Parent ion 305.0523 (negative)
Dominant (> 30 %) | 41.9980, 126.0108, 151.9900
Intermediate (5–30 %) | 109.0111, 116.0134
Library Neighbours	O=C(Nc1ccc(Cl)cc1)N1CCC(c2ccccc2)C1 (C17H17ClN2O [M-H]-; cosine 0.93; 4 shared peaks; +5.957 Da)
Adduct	[M-H]-
Neutral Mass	306.0594
Candidate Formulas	C15H15ClN2OS (+0.7 ppm), C13H17ClFO3P (+2.6 ppm), C7H13F3N4O4S (-4.5 ppm); 35 CHNOPSFCl formulas within 5 ppm
Formula	C15H15ClN2OS
Name	N-(3-chlorophenyl)-3-(thiophen-3-yl)pyrrolidine-1-carboxamide
Smiles	C1(c2ccsc2)CCN(C(=O)Nc2cccc(Cl)c2)C1
Instrument	Orbitrap ID-X
Collision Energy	NCE 60
